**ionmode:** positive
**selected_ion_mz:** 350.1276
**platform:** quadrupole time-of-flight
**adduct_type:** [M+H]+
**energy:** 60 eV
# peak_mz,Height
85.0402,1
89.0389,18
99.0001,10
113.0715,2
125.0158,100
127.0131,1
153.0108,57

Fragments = 153.0108 C8H6ClO+; 125.0158 C7H6Cl+; 89.0389 C7H5+
Diagnostic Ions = 125.0158 = chlorobenzyl
Formula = C17H20ClN3O3
Rdbe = 9
Smiles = CCn1cc(OC2COCC2NC(=O)c2cccc(C)c2Cl)cn1
